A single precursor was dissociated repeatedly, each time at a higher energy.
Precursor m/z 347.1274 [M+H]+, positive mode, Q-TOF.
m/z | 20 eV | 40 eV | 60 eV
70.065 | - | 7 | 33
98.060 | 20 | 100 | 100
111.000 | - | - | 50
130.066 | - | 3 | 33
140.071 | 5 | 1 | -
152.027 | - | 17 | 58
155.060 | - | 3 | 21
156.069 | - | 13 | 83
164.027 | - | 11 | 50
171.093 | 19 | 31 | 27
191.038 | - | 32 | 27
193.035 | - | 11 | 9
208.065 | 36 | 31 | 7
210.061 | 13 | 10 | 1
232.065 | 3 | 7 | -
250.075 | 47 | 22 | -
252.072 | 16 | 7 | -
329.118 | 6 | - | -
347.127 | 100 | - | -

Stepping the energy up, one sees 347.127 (C17H20ClN4O2+) lose its lead to 98.060 (C5H8NO+).
MS2 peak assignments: 250.075 C12H13ClN3O+, 208.065 C10H11ClN3+, 191.038 C10H8ClN2+, 156.069 C10H8N2+, 155.060 C10H7N2+, 111.000 C6H4Cl+, 98.060 C5H8NO+, 70.065 C4H8N+. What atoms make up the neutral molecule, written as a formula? C17H19ClN4O2. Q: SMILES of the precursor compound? Cc1c(NC(=O)CC2CCCC(=O)N2)cnn1-c1cccc(Cl)c1.
